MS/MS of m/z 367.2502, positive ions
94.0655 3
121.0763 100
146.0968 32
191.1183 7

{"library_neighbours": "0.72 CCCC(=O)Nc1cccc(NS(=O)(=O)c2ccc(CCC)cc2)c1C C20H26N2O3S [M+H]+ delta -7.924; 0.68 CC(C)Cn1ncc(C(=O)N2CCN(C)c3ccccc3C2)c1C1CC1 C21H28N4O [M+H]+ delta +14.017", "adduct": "[M+H]+", "candidate_formulas": "C19H39FOS2 (+0.8 ppm), C14H32ClFN8 (+1.8 ppm), C22H30N4O (+2.6 ppm), C22H35FOS (+10.0 ppm); 27 CHNOPSFCl formulas within 10 ppm", "formula": "C22H30N4O", "precursor_ion": "C22H31N4O+", "fragments": "191.1183 C11H15N2O+; 146.0968 C10H12N+; 121.0763 C7H9N2+", "groups": "amide, aniline nitrogen, benzene ring, pyrazole", "name": "N-(1-tert-butyl-4,5,6,7-tetrahydro-1H-indazol-4-yl)-2-(1,2,3,4-tetrahydroquinolin-1-yl)acetamide", "smiles": "CC(C)(C)n1ncc2c1CCCC2NC(=O)CN1CCCc2ccccc21", "instrument": "Bruker timsTOF Pro 2", "collision_energy": "40 eV", "ccs": "187.9"}
